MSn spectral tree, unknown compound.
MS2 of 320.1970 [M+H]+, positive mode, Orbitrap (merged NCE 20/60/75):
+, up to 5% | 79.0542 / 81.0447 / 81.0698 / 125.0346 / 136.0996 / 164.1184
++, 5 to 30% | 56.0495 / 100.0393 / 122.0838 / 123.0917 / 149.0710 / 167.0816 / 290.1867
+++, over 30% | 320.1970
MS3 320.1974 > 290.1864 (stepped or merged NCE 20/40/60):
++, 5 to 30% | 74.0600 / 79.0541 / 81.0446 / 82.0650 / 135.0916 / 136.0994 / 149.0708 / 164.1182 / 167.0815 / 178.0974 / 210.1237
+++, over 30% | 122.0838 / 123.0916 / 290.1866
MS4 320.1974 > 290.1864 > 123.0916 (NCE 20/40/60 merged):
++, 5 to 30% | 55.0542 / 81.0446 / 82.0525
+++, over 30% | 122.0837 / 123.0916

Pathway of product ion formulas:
C17H26N3O3+ -(CH2O)-> C16H24N3O2+ -(C9H13NO2)-> C7H11N2+
1. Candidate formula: C17H25N3O3
2. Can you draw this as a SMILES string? O=C(c1cnc2n1CCCC2)N1CCOC2(CCOCC2)CC1
3. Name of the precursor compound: 10-{5H,6H,7H,8H-imidazo[1,2-a]pyridine-3-carbonyl}-3,7-dioxa-10-azaspiro[5.6]dodecane
